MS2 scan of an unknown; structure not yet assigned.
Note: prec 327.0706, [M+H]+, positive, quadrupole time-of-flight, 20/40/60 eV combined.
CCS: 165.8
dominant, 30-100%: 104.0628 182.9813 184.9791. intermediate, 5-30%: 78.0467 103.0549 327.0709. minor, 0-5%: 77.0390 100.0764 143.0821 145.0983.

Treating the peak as [M+H]+ leaves a neutral of 327.0706 - 1.0073 = 326.0633 Da.
The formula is C14H19BrN2O2 (+1.0 ppm, RDBE 6).
Which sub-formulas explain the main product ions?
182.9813 C8H8Br+, loss of C6H12N2O2
104.0628 C8H8+, loss of C6H12BrN2O2
103.0549 C8H7+, loss of C6H13BrN2O2
100.0764 C5H10NO+, loss of C9H10BrNO; methylene-morpholinium
78.0467 C6H6+, loss of C8H14BrN2O2
77.0390 C6H5+, loss of C8H15BrN2O2; phenyl
Rough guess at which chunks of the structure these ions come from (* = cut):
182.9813 *Cc1ccc(C)cc1Br
104.0628 *Cc1ccc(C)cc1*
103.0549 *Cc1ccc(C)cc1*
100.0764 *C1CN(*)CC(C)O1
In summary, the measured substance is c1(C)ccc(CN2CC(C)OC(C(N)=O)C2)c(Br)c1, of composition C14H19BrN2O2.
